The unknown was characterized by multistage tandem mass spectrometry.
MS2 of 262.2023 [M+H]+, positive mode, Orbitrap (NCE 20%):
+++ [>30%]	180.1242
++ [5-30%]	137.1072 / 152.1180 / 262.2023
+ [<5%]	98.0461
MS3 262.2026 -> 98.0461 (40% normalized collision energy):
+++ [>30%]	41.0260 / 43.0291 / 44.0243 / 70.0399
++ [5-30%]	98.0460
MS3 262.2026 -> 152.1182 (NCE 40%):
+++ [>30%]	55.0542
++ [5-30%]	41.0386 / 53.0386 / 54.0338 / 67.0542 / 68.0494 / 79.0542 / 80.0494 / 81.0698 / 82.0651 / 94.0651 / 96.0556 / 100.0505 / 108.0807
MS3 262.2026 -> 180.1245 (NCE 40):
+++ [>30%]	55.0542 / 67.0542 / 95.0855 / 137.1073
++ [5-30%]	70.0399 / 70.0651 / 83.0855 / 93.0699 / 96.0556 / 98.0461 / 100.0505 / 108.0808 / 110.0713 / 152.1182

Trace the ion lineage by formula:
C14H24N5+ -(C12H20)-> C2H4N5+
C14H24N5+ -(C6H10)-> C8H14N5+
Molecular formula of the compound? C14H23N5. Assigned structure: C1CCCC(n2nnnc2N2CCC(C3CC3)C2)C1.
